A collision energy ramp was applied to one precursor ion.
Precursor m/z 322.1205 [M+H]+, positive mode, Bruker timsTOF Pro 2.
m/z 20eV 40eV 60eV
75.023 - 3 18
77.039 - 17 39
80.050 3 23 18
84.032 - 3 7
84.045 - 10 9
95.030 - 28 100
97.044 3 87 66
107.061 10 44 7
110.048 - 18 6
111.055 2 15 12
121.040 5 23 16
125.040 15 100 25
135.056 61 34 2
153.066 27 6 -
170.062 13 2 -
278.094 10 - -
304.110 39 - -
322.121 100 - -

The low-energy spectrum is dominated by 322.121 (C15H17FN3O4+), the high-energy spectrum by 95.030 (C6H4F+).
Fragments: 304.110 C15H15FN3O3+, 170.062 C8H9FNO2+, 153.066 C7H9N2O2+, 125.040 C7H6FO+, 121.040 C6H5N2O+, 111.055 C5H7N2O+, 110.048 C5H6N2O+, 97.044 C6H6F+
Formula: C15H16FN3O4
Smiles: O=C(COc1ccccc1F)NC1COCC1Oc1cn[nH]c1
